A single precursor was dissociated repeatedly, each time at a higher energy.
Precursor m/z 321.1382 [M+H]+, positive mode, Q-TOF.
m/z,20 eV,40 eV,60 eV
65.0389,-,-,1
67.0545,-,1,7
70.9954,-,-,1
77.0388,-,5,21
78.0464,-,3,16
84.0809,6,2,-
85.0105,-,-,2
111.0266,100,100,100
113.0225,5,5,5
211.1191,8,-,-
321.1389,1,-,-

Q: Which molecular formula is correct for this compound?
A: C15H20N4O2S
Q: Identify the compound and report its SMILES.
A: COC(=O)c1cn(C2CCN(Cc3ccc(C)s3)CC2)nn1
Q: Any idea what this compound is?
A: methyl 1-{1-[(5-methylthiophen-2-yl)methyl]piperidin-4-yl}-1H-1,2,3-triazole-4-carboxylate
